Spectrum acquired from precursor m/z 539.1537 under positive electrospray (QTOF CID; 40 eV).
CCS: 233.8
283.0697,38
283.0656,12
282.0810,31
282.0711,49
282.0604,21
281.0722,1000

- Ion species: [2M+Na]+
- Formula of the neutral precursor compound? C14H14N2OS
- What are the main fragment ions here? 281.0722 C14H14N2NaOS+
